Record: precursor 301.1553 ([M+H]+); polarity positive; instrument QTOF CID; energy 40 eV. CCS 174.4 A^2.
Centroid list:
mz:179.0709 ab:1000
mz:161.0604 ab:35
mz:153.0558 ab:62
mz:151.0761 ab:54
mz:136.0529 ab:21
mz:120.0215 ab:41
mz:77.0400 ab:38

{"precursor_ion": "C17H21N2O3+", "fragments": "179.0709 C10H11O3+, 153.0558 C8H9O3+, 151.0761 C9H11O2+, 120.0215 C7H4O2+, 77.0400 C6H5+", "formula": "C17H20N2O3", "rdbe": "9", "groups": "methoxy, secondary amine, benzene ring, pyridine", "smiles": "COc1cc(CNC(C)c2cccnc2)cc2c1OCCO2"}
